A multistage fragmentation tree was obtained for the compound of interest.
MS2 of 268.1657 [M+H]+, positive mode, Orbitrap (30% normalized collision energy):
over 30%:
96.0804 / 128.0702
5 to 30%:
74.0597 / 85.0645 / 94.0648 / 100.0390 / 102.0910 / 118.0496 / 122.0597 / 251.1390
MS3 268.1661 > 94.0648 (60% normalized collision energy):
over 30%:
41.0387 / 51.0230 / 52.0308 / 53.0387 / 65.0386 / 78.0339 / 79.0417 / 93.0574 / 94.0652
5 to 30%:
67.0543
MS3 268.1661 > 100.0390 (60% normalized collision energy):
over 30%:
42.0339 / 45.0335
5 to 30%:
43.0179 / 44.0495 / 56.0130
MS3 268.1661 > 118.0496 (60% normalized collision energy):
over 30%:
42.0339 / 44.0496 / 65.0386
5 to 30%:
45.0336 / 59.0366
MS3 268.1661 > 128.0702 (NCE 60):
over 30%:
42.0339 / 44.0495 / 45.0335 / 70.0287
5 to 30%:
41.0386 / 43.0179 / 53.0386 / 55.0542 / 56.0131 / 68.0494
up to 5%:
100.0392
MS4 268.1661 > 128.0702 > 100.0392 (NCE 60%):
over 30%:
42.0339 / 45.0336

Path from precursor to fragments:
C13H22N3O3+ -(C7H14N2O3)-> C6H8N+
C13H22N3O3+ -(C9H16N2O)-> C4H6NO2+
C13H22N3O3+ -(C7H12N2O)-> C6H10NO2+ -(C2H4)-> C4H6NO2+
FORMULA	C13H21N3O3
SMILES	COC1CCN(C(=O)C(=O)N2CC(N)C3(CC3)C2)C1
